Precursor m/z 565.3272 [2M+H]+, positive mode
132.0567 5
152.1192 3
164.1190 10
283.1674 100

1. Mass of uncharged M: 282.1593
2. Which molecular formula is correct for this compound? C15H18N6
3. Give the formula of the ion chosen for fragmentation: C30H37N12+
4. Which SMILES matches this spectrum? CCc1nnc2n1CC(CNc1ccc(C#N)cn1)CC2
5. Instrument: Bruker timsTOF Pro 2
6. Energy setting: stepped 20/40/60 eV
7. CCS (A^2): 225.4
